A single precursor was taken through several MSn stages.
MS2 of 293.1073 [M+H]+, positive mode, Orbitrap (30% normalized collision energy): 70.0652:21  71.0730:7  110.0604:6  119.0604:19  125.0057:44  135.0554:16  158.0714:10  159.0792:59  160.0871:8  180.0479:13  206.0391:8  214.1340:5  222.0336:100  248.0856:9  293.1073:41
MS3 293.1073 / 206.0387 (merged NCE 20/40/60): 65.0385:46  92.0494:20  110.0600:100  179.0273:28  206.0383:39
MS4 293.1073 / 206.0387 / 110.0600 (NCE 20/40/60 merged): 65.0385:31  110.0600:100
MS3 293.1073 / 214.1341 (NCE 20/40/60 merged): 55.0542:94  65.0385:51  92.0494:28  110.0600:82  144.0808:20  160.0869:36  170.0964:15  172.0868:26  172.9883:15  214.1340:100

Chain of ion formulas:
C13H17N4O2S+, minus C4H9NO gives C9H8N3OS+
{"formula": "C13H16N4O2S", "smiles": "Cc1ccnc(-n2cc(S(=O)(=O)NC3(C)CC3)cn2)c1"}
